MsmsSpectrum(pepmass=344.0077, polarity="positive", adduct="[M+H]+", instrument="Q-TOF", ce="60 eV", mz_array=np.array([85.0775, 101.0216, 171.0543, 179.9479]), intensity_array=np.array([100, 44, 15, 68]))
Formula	C12H14BrN3O2S
Fragments	85.0775 C4H9N2+
Smiles	CC1CNCCN1S(=O)(=O)c1cc(Br)cc(C#N)c1
